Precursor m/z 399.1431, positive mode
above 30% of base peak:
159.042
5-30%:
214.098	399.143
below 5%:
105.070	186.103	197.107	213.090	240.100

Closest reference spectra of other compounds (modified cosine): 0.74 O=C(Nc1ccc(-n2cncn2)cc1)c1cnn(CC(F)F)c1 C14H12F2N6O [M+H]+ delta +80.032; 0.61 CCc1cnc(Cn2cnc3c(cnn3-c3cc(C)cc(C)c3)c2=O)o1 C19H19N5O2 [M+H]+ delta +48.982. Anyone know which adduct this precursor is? [M+H]+. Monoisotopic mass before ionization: 398.1354. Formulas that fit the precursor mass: C21H17F3N4O (+0.9 ppm), C16H31O5PS2 (+1.9 ppm), C15H28ClN2O6P (-3.8 ppm), C15H27O10P (+4.1 ppm), C10H25F2N4O8P (-5.0 ppm); 83 CHNOPSFCl formulas within 5 ppm. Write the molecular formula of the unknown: C21H17F3N4O. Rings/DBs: 14. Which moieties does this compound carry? benzene ring, pyrazole, pyrimidine, trifluoromethyl. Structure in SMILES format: Cc1ccc(-n2ncc3c(=O)n(Cc4cccc(C(F)(F)F)c4)cnc32)c(C)c1. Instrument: Orbitrap ID-X. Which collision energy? 45% (normalized).
